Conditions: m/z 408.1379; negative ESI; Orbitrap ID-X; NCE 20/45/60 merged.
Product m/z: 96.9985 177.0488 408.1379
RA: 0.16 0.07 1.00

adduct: [M-H]-
formula: C22H23N3O3S
groups: amide; methoxy; thioether; benzene ring; pyrazole
smiles: COc1cccc(C(=O)Nc2c3c(nn2-c2cc(C)cc(C)c2)CSC3)c1OC
